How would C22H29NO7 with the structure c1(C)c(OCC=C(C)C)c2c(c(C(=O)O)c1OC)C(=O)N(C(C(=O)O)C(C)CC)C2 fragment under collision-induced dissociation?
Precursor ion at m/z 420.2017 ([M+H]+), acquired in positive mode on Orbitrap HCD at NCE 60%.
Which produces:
69.070 22 C5H9+
176.071 8 C10H10NO2+
192.066 14 C10H10NO3+
204.066 38 C11H10NO3+
206.045 14 C10H8NO4+
220.061 100 C11H10NO4+
222.077 27 C11H12NO4+
232.061 30 C12H10NO4+
234.077 16 C12H12NO4+
288.124 9 C16H18NO4+
334.129 32 C17H20NO6+
352.139 10 C17H22NO7+
